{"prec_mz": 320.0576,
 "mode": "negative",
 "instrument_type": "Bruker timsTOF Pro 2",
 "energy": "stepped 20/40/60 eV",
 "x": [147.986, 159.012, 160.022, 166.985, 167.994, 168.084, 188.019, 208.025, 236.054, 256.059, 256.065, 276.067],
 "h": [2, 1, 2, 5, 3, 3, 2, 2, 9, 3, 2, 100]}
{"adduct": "[M-H]-", "formula": "C13H14F3NO3S", "fragments": "276.067 C12H13F3NOS-", "groups": "carboxylic acid; amide; thiophene; trifluoromethyl", "smiles": "O=C(O)c1ccc(C(=O)N(CC2CCC2)CC(F)(F)F)s1"}
